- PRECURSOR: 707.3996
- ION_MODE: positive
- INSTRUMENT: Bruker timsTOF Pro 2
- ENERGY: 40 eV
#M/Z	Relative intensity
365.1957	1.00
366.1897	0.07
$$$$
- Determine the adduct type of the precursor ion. [2M+Na]+
- Composition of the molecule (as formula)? C19H26N4O2
